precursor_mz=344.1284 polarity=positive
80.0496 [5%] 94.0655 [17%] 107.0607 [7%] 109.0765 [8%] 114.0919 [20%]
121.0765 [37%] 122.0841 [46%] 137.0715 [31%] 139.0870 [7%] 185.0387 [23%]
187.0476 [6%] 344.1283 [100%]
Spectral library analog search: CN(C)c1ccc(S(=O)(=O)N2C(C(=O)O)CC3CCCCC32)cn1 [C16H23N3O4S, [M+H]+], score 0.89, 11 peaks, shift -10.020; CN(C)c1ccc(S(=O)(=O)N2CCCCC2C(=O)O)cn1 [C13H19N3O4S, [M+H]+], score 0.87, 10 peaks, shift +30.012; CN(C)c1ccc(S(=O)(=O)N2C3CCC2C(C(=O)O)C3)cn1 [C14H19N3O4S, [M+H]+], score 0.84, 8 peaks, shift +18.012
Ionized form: [M+H]+
Formula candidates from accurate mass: C15H23ClN3O2P (-1.5 ppm), C17H20F3NOS (-1.9 ppm), C14H21N3O5S (+2.7 ppm), C14H22ClN5OS (-6.5 ppm), C15H22NO6P (+7.7 ppm); 68 CHNOPSFCl formulas within 10 ppm
Formula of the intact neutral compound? C14H21N3O5S
Which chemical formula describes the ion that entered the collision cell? C14H22N3O5S+
2D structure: COCC1(C(=O)O)CCCN1S(=O)(=O)c1ccc(N(C)C)nc1
Identity: 1-{[6-(dimethylamino)pyridin-3-yl]sulfonyl}-2-(methoxymethyl)pyrrolidine-2-carboxylic acid
MS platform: Bruker timsTOF Pro 2
Collision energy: stepped 20/40/60 eV
CCS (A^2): 177.5
